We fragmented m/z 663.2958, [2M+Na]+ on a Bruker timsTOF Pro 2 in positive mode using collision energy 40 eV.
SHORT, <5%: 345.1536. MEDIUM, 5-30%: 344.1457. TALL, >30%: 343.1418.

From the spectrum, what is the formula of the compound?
C20H20N2O2
PRECURSOR_FORMULA:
C40H40N4NaO4+
